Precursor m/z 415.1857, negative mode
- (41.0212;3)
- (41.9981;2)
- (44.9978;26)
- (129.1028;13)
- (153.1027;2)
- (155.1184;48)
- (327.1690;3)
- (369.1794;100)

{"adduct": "[M+HCOO]-", "formula": "C19H25F3N2O2", "diagnostic_ions": "41.9981 = cyanate", "smiles": "CCC(C)C(NC(C)=O)C(=O)NC1CC(c2ccc(C(F)(F)F)cc2)C1", "instrument": "Orbitrap ID-X", "collision_energy": "NCE 15/20/60 merged"}
